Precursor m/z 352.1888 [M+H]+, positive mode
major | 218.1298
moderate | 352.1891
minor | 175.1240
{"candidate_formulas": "C18H21N7O (+2.2 ppm), C18H29N3S2 (+3.5 ppm), C12H23F2N7O3 (-4.3 ppm), C16H31FNO2PS (+5.1 ppm), C22H25NO3 (-5.5 ppm); 40 CHNOPSFCl formulas within 10 ppm", "formula": "C18H21N7O", "precursor_ion": "C18H22N7O+", "smiles": "Cc1ccnc2nc(C(=O)NCC3CCN(c4ccncc4)CC3)nn12", "instrument": "Bruker timsTOF Pro 2", "collision_energy": "40 eV", "ccs": "187.0"}
